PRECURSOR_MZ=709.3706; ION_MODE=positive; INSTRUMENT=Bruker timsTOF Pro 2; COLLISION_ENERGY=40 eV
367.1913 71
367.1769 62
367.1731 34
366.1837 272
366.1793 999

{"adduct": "[2M+Na]+", "formula": "C19H25N3O3"}
